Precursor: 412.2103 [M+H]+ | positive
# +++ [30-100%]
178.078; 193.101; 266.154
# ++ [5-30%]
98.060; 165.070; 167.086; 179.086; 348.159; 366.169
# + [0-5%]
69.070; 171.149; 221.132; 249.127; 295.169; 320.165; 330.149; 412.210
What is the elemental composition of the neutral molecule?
C24H29NO5
Assigned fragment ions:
266.154 C18H20NO+; 193.101 C15H13+; 178.078 C14H10+
Chemical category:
Benzene and substituted derivatives / Biphenyls and derivatives
SMILES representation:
CCOC(=O)C(C)CC(Cc1ccc(-c2ccccc2)cc1)NC(=O)CCC(=O)O
Which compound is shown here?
Sacubitril
MS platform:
Orbitrap ID-X
Which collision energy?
merged NCE 15/20/30/60
